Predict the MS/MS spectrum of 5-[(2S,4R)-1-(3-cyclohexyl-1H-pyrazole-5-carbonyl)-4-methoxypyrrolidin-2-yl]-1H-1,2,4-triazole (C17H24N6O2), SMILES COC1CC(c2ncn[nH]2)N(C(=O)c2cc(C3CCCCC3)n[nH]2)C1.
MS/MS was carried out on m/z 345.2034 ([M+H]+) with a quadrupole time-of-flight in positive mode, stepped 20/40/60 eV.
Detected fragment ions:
120.057:0.030 = C6H6N3+ / 137.083:0.028 = C6H9N4+ / 169.109:0.095 = C7H13N4O+ / 177.103:1.000 = C10H13N2O+ / 250.156:0.064 = C13H20N3O2+ / 276.171:0.022 = C15H22N3O2+ / 345.204:0.623 = C17H25N6O2+
Ion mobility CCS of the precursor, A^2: 188.4
